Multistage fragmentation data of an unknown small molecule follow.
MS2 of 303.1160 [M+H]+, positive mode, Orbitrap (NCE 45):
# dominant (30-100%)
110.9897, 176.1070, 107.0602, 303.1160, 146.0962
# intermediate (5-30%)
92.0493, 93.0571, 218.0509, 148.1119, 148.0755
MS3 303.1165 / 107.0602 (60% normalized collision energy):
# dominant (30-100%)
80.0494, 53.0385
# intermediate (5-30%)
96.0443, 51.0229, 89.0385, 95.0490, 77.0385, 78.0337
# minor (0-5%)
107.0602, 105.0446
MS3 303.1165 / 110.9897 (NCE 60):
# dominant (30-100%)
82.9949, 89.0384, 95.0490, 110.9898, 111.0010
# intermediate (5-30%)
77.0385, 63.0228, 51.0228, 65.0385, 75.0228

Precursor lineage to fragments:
C16H19N2O2S+, minus C10H12O2S gives C6H7N2+
C16H19N2O2S+, minus C11H16N2O gives C5H3OS+
Formula: C16H18N2O2S
Smiles: c1ccc(C(NC(=O)c2ccsc2)C2CCOCC2)cn1
